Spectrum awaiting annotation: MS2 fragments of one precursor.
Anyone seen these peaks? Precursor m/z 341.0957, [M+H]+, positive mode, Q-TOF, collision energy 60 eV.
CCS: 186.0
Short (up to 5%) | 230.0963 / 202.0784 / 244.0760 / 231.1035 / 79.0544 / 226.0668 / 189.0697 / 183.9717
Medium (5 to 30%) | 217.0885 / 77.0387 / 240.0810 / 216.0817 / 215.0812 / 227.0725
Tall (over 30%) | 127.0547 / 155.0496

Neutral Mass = 340.0882
Precursor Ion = C18H17N2O3S+
Fragments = 244.0760 C17H10NO+, 240.0810 C18H10N+, 230.0963 C17H12N+, 216.0817 C16H10N+, 155.0496 C11H7O+, 127.0547 C10H7+, 77.0387 C6H5+
Diagnostic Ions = 77.0387 = phenyl
Formula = C18H16N2O3S
Rdbe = 12
Groups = amide, sulfonamide, benzene ring
Smiles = Cc1ccc(NC(=O)c2ccc3ccccc3c2)cc1S(N)(=O)=O
